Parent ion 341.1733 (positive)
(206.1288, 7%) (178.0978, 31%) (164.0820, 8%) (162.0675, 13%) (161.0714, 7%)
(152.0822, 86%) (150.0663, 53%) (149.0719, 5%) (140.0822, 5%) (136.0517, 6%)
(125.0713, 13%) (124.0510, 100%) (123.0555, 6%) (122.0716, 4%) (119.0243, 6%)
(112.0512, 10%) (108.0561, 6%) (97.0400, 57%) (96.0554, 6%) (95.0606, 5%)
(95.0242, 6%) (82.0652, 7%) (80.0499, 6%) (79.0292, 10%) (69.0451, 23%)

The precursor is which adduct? [M+H]+
Candidate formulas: C22H25FS (-0.2 ppm), C14H21FN6O3 (+0.3 ppm), C17H20N6O2 (+3.7 ppm), C16H30ClFO2S (+6.2 ppm), C25H21F (+9.7 ppm); 45 CHNOPSFCl formulas within 10 ppm
Empirical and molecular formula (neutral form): C17H20N6O2
Which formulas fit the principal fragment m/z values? 152.0822 C7H10N3O+, 124.0510 C5H6N3O+, 97.0400 C4H5N2O+
Predicted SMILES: CCn1ccnc(N2CCC(NC(=O)c3cc(C#N)c[nH]3)CC2)c1=O
MS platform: Bruker timsTOF Pro 2
CE: 60 eV
Collision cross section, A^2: 189.3
